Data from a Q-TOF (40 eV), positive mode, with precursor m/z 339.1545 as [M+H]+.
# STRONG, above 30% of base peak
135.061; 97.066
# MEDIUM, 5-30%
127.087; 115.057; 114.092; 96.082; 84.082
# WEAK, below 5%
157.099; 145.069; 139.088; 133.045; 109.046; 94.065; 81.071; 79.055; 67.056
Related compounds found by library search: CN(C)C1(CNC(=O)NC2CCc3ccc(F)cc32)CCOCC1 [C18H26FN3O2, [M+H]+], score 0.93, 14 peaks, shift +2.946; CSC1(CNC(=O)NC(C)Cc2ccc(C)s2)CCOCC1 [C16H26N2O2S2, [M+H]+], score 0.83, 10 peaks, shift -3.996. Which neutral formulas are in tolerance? C17H23FN2O2S (+2.4 ppm), C12H24ClFN6S (+4.9 ppm), C14H27FN2O2S2 (-7.6 ppm), C11H24Cl2N8 (-8.5 ppm), C14H25Cl2FN4 (+9.4 ppm); 53 CHNOPSFCl formulas within 10 ppm. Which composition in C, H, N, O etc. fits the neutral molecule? C17H23FN2O2S. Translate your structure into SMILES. c12ccc(F)cc1C(NC(=O)NCC1(SC)CCOCC1)CC2.
